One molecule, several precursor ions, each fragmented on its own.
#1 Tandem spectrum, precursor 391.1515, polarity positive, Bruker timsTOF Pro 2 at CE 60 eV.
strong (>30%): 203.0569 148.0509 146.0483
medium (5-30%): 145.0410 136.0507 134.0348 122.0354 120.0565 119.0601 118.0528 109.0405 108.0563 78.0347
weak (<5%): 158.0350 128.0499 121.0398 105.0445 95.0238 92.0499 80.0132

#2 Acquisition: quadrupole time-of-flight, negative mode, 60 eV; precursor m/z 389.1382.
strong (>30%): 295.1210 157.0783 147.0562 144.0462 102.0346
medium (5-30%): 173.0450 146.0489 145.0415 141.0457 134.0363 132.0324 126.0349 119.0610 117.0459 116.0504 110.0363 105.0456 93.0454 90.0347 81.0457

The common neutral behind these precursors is 390.1442 from 391.1515 as [M+H]+; 390.1455 from 389.1382 as [M-H]-.
Composition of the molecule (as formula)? C20H18N6O3
Note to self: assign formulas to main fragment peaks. from the [M+H]+ precursor, 203.0569 C9H7N4O2+, 148.0509 C7H6N3O+, 136.0507 C6H6N3O+, 122.0354 C5H4N3O+, 120.0565 C6H6N3+
Best-matching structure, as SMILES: O=C(c1cnn(-c2ccc(=O)[nH]n2)c1C)N1CCOC(c2cccc(C#N)c2)C1
